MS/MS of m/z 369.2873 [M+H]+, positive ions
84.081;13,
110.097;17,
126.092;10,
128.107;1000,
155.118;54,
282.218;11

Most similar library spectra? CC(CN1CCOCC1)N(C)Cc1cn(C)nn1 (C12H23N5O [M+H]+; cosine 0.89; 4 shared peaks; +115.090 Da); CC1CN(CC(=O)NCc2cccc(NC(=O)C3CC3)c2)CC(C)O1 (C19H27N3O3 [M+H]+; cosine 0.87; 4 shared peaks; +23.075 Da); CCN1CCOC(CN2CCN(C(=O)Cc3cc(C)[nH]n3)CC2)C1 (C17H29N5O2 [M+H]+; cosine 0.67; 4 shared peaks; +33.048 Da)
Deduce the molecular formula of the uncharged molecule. C19H36N4O3
Which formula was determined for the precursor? C19H37N4O3+
Write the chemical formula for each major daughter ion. 155.118 C8H15N2O+; 128.107 C7H14NO+
Identify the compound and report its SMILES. CN1CCC(CNC(=O)C(C)(C)N2CCOCC2)(N2CCOCC2)CC1
MS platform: Bruker timsTOF Pro 2
CE: 40 eV
Collision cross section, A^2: 188.4
